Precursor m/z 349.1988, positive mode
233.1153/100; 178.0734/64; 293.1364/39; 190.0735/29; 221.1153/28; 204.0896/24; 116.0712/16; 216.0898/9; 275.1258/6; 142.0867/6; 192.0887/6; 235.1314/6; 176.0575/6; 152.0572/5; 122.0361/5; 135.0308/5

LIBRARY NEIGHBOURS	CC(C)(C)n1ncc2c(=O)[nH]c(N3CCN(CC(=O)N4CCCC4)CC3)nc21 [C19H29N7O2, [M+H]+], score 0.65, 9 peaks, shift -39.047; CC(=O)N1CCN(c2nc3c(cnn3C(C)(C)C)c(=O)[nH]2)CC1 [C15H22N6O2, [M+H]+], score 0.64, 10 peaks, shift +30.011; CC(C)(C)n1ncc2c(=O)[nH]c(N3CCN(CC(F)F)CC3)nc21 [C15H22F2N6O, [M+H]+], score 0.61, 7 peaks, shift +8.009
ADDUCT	[M+H]+
FORMULA	C16H24N6O3
FRAGMENTS	293.1364 C12H17N6O3+, 233.1153 C10H13N6O+, 178.0734 C7H8N5O+
SMILES	COCC(=O)N1CCN(c2nc3c(cnn3C(C)(C)C)c(=O)[nH]2)CC1
INSTRUMENT	Bruker timsTOF Pro 2
COLLISION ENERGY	40 eV
CCS	186.4
